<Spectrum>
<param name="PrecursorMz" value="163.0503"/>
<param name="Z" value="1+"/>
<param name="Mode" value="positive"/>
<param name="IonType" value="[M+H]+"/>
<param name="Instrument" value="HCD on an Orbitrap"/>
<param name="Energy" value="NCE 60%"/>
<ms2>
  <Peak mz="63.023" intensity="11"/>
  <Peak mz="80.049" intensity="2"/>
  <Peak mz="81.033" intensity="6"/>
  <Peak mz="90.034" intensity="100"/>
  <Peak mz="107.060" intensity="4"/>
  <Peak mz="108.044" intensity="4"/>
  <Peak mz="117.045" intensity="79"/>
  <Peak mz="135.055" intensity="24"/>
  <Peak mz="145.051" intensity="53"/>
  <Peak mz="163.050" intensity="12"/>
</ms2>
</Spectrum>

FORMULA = C8H6N2O2
SMILES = c12cccc(C(=O)O)c1nc[nH]2
